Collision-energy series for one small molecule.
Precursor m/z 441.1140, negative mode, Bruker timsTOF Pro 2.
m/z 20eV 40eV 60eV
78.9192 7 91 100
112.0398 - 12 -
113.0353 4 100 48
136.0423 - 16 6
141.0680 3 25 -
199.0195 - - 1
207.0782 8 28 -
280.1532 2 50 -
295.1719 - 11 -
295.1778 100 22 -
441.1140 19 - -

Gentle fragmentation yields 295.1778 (C14H23N4O3-) as the main ion, while stronger fragmentation makes 78.9192 (Br-) the main ion.
adduct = [M-H]-
fragments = 295.1778 C14H23N4O3-, 207.0782 C10H11N2O3-, 141.0680 C6H9N2O2-, 136.0423 C7H6NO2-, 113.0353 C4H5N2O2-, 112.0398 C5H6NO2-, 78.9192 Br-
formula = C18H27BrN4O4
smiles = CC(NC(=O)CN(C)C(=O)c1ccc(Br)o1)C(=O)NCCN1CCCCC1
